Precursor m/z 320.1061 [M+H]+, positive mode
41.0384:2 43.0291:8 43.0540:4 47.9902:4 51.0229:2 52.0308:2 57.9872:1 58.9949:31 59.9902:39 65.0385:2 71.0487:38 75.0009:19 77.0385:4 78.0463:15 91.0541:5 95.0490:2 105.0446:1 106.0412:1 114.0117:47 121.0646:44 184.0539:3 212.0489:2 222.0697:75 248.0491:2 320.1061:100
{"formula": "C15H17N3O3S", "smiles": "COc1ccc(Cc2nnc(NC(=O)C3CCCO3)s2)cc1", "instrument": "Orbitrap ID-X, MSn scans merged into one pseudo-MS2", "collision_energy": "stepped or merged NCE 20/40/45/60"}
